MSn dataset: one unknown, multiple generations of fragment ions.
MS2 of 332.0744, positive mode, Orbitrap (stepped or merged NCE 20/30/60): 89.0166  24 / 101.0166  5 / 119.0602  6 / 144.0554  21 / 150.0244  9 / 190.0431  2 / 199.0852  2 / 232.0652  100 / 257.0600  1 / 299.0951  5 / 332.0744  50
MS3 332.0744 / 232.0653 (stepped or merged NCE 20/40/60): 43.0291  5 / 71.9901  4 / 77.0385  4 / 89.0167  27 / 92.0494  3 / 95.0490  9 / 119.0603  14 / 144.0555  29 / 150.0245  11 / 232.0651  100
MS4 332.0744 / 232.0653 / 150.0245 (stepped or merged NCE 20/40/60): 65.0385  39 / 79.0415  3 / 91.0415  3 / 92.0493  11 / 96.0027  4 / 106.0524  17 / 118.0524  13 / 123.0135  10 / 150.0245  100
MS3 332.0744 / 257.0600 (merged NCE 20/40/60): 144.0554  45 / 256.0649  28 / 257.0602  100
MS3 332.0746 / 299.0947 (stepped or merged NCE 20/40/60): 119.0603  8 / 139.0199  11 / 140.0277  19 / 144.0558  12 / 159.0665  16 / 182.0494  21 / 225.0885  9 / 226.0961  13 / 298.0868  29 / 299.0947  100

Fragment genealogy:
C13H14N7S2+, minus C3H4N2S gives C10H10N5S+
C13H14N7S2+, minus HS gives C13H13N7S+
Adduct	[M+H]+
Formula	C13H13N7S2
Smiles	Cc1nnc(SCc2nc(N)nc(Nc3ccccc3)n2)s1
